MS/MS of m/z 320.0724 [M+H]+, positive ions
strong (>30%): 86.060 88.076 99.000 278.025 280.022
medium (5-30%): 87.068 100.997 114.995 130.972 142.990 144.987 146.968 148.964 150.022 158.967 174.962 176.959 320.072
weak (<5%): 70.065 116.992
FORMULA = C13H18ClNO4S
FRAGMENTS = 278.025 C10H13ClNO4S+, 88.076 C4H10NO+, 86.060 C4H8NO+
GROUPS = sulfonamide; benzene ring; morpholine; aryl chloride
NAME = 4-(5-chloro-2-propoxybenzenesulfonyl)morpholine
SMILES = C1CN(S(=O)(=O)c2cc(Cl)ccc2OCCC)CCO1
INSTRUMENT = Bruker timsTOF Pro 2
COLLISION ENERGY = stepped 20/40/60 eV
CCS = 164.1
